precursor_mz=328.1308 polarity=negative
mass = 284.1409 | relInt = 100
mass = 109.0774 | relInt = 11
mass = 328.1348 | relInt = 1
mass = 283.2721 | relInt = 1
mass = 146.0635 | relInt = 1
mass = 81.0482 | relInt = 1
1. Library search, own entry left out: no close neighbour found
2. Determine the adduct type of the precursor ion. [M-H]-
3. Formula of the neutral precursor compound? C17H19N3O4
4. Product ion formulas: 284.1409 C16H18N3O2-; 109.0774 C6H9N2-
5. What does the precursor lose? CO2 (carbon dioxide) to 284.1409
6. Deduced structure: O=C(NC(C(=O)O)c1ccc2c(c1)CCO2)c1cc(CCC)n[nH]1
7. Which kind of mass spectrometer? Bruker timsTOF Pro 2
8. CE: 20 eV
9. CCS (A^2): 190.8
